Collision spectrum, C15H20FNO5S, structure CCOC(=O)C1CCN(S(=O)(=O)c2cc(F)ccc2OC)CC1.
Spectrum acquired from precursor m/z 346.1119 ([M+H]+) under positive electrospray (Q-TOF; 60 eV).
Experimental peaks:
**abundant** 95.029 [C6H4F+]
**less abundant** 74.015 [C6H2+],75.023 [C6H3+],77.039 [C6H5+],82.065 [C5H8N+],97.045 [C6H6F+],110.017 [C6H3FO+],113.040 [C6H6FO+],141.036
**low abundance** 84.081 [C5H10N+],93.034 [C6H5O+],123.036 [C3H9NO2S+],128.071 [C6H10NO2+],189.002 [C7H6FO3S+]
